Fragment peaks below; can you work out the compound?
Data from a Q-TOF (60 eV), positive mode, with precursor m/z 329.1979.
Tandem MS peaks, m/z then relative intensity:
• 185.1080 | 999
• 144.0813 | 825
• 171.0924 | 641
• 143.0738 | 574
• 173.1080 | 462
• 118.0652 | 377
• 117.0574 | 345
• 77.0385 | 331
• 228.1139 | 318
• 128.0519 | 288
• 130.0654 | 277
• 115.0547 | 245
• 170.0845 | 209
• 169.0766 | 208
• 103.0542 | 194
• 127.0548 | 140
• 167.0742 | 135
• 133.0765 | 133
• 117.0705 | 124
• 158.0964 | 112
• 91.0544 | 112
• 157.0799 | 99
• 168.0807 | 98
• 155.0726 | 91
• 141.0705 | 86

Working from [M+H]+: M = 329.1979 - 1.0073 = 328.1906 Da.
Candidate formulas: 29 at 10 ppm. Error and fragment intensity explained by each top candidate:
C9H26FN8O2P +1.8 ppm, 69%
C18H24N4O2 +2.1 ppm, 95%
C11H21FN10O +6.8 ppm, 84%
C13H22F2N8 -8.9 ppm, 63%
C16H23F3N4 +9.6 ppm, 63%
Scoring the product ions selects C18H24N4O2 (mass error +2.1 ppm, RDBE 9).
Observed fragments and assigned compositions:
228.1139 C13H14N3O+, loss of C5H11NO
185.1080 C12H13N2+, loss of C6H12N2O2
173.1080 C11H13N2+, loss of C7H12N2O2
171.0924 C11H11N2+, loss of C7H14N2O2
170.0845 C11H10N2+, loss of C7H15N2O2
169.0766 C11H9N2+, loss of C7H16N2O2
168.0807 C12H10N+, loss of C6H15N3O2
167.0742 C12H9N+, loss of C6H16N3O2
77.0385 C6H5+, loss of C12H20N4O2; phenyl
Explained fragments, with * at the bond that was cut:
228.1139 *C(=O)NCc1c(C)nn(-c2ccccc2)c1C
185.1080 *Cc1c(C)nn(-c2ccccc2)c1C
173.1080 *c1c(C)nn(-c2ccccc2)c1C
171.0924 *c1c(C)nn(-c2ccccc2)c1C
Compound: c1(C)nn(-c2ccccc2)c(C)c1CNC(=O)NCC1CCOC1; Formula: C18H24N4O2
